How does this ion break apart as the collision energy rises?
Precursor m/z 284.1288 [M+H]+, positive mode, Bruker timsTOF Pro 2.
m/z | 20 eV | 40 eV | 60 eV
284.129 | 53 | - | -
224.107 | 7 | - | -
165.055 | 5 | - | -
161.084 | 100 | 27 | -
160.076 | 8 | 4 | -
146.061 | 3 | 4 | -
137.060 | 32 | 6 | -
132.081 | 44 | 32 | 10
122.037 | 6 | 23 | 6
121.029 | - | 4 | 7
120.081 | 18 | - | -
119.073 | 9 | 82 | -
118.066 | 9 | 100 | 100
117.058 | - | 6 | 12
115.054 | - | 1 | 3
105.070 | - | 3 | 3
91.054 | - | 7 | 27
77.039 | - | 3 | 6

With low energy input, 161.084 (C10H11NO+) is the prominent product ion; with high energy input, 118.066 (C8H8N+) is.
fragments: 161.084 C10H11NO+, 137.060 C8H9O2+, 132.081 C9H10N+, 122.037 C7H6O2+, 120.081 C8H10N+, 119.073 C8H9N+, 118.066 C8H8N+, 117.058 C8H7N+
formula: C17H17NO3
name: 1-(2,3-dihydro-1H-indol-1-yl)-2-(2-methoxyphenoxy)ethan-1-one
smiles: c1ccc(OC)c(OCC(=O)N2CCc3ccccc32)c1
